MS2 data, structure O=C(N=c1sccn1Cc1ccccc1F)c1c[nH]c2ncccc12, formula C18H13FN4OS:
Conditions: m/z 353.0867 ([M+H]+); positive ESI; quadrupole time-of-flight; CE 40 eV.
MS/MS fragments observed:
353.088 15
244.042 75
243.034 29
216.047 11
211.062 15
145.040 72
118.053 100
109.045 65
Collision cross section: 184.9
